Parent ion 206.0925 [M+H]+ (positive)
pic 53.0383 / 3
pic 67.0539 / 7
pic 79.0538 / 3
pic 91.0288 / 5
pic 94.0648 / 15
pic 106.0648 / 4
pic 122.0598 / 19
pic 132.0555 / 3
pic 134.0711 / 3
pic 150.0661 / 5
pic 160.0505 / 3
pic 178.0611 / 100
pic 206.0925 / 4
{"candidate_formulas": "C10H11N3O2 (+0.5 ppm), C5H12ClN7 (+4.6 ppm)", "formula": "C10H11N3O2", "fragments": "178.0611 C8H8N3O2+; 150.0661 C7H8N3O+; 134.0711 C7H8N3+", "smiles": "CCn1ncc2c(C(=O)O)cc(C)nc21", "instrument": "Orbitrap ID-X", "collision_energy": "NCE 45%"}
